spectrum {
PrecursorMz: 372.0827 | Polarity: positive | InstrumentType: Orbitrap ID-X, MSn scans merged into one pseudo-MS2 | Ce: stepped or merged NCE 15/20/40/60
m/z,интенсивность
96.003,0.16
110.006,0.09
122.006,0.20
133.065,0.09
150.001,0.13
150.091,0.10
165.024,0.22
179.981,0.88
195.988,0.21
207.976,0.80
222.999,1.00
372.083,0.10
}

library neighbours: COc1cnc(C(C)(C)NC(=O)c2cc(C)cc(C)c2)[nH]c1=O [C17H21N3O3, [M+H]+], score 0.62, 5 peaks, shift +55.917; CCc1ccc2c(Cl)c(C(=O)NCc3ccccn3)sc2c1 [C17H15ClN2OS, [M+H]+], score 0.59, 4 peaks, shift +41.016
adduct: [M+H]+
neutral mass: 371.0762
formula: C18H17N3O2S2
fragments: 222.999 C9H7N2OS2+, 207.976 C8H4N2OS2+, 179.981 C7H4N2S2+, 165.024 C8H7NOS+, 122.006 C6H4NS+
smiles: CCc1ccc(C(=O)NC(=S)Nc2nc3ccc(OC)cc3s2)cc1
